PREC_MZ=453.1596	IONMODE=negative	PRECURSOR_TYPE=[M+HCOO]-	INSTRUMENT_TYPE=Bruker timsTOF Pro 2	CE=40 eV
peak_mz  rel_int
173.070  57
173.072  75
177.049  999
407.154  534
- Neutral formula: C22H24N4O2S
- Which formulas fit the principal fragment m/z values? 407.154 C22H23N4O2S-; 177.049 C9H9N2S-; 173.072 C10H9N2O-
- Putative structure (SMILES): Cc1nc(-c2cc(C(=O)NC3CCN(C(=O)c4ccccc4)CC3)n(C)c2)cs1
